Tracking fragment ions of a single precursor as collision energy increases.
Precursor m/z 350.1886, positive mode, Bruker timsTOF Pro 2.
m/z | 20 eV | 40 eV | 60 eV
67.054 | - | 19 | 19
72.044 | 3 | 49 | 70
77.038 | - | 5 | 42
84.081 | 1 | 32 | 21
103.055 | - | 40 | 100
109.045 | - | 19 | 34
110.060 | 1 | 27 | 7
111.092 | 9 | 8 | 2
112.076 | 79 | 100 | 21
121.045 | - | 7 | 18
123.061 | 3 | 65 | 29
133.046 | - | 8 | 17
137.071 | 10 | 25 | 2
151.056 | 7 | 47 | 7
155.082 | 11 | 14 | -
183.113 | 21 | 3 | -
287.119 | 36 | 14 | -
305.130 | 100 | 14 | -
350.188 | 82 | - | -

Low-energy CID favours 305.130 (C16H18FN2O3+), whereas high-energy CID favours 103.055 (C8H7+).
ADDUCT: [M+H]+
FRAGMENTS: 305.130 C16H18FN2O3+, 287.119 C16H16FN2O2+, 183.113 C9H15N2O2+, 155.082 C7H11N2O2+, 151.056 C9H8FO+, 137.071 C7H9N2O+, 133.046 C9H6F+, 123.061 C8H8F+
FORMULA: C18H24FN3O3
SMILES: CN(C)C(=O)N1CCC(C(=O)NC2(c3ccccc3F)COC2)CC1
